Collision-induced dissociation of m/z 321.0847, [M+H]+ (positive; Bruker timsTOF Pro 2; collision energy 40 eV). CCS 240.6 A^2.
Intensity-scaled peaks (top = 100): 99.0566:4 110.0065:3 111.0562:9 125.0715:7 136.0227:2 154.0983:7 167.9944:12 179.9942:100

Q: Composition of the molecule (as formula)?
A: C14H16N4OS2
Q: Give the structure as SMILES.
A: O=C1NCC2CN(Cc3cnc(-c4cccs4)s3)CCN12
